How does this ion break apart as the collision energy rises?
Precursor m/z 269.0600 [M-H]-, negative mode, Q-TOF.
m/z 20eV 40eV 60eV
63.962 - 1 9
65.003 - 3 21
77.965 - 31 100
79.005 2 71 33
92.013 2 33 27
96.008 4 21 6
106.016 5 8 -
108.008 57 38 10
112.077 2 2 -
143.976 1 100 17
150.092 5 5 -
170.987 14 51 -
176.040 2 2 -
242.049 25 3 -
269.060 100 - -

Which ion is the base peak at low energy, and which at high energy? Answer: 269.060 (C11H13N2O4S-) and 77.965 (NO2S-), respectively.
Which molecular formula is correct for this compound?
C11H14N2O4S
SMILES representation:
c1(S(=O)(=O)NCC2(O)CCCC2)ccc(C#N)o1
